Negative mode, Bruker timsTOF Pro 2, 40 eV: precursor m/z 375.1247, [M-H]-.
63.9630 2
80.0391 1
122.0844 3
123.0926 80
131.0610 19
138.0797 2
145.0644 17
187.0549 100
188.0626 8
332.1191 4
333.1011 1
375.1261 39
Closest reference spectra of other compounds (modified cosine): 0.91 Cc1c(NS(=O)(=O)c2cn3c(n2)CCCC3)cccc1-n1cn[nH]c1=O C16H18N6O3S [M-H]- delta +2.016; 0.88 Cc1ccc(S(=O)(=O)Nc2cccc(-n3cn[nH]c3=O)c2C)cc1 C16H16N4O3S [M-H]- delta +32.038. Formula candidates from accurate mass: C16H20N6O3S (+0.6 ppm), C13H18F2N6O5 (+3.5 ppm), C12H24Cl2F2N6O (-9.8 ppm); 125 CHNOPSFCl formulas within 10 ppm. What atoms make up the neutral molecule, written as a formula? C16H20N6O3S. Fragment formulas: 187.0549 C7H11N2O2S-; 123.0926 C7H11N2-. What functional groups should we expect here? aniline nitrogen; sulfonamide; benzene ring; imidazole. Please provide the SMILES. N(c1cccc(-n2cn[nH]c2=O)c1C)S(=O)(=O)c1cn(CC(C)C)cn1. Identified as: N-[2-methyl-3-(5-oxo-4,5-dihydro-1H-1,2,4-triazol-4-yl)phenyl]-1-(2-methylpropyl)-1H-imidazole-4-sulfonamide.
